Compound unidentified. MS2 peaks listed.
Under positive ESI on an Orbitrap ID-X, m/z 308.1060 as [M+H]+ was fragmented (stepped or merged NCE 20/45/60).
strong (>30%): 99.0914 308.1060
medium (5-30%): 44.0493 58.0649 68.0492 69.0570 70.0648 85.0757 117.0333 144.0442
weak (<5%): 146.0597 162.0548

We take [M+H]+, so the intact neutral weighs 308.1060 - 1.0073 = 307.0987 Da.
26 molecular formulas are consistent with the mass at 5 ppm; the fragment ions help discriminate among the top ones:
C14H17N3O3S -1.1 ppm, 100%
C12H11F2N7O -1.9 ppm, 96%
C8H18N7O2PS +2.3 ppm, 97%
C7H20ClFN5O3P +3.6 ppm, 85%
C14H15ClFN5 -4.2 ppm, 88%
Formula C14H17N3O3S matches the most product ion signal (-1.1 ppm, 8 rings plus double bonds).
Main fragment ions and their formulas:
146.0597 C9H8NO+, loss of C5H10N2O2S
144.0442 C9H6NO+, loss of C5H12N2O2S
99.0914 C5H11N2+, loss of C9H7NO3S
85.0757 C4H9N2+, loss of C10H9NO3S
70.0648 C4H8N+, loss of C10H10N2O3S
69.0570 C4H7N+, loss of C10H11N2O3S
68.0492 C4H6N+, loss of C10H12N2O3S
58.0649 C3H8N+, loss of C11H10N2O3S
44.0493 C2H6N+, loss of C12H12N2O3S
Fragment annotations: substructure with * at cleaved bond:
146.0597 *c1cccc2c(=O)[nH]ccc12
144.0442 *c1cccc2c(=O)[nH]ccc12
99.0914 *N1CCCNCC1
Everything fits Hydroxyfasudil, C14H17N3O3S, SMILES O=c1[nH]ccc2c(S(=O)(=O)N3CCCNCC3)cccc12.
